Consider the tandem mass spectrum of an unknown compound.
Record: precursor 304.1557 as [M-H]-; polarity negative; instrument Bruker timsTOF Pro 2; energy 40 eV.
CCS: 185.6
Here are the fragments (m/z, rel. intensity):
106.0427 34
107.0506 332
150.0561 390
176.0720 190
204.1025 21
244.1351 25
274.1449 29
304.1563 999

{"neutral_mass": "305.1627", "precursor_ion": "C17H22NO4-", "fragments": "176.0720 C10H10NO2-, 150.0561 C8H8NO2-, 107.0506 C7H7O-, 106.0427 C7H6O-", "formula": "C17H23NO4", "rdbe": "7", "groups": "amide, phenol, benzene ring", "smiles": "Cc1ccc(C(=O)NC2CCOC3(CCOCC3)C2)cc1O"}
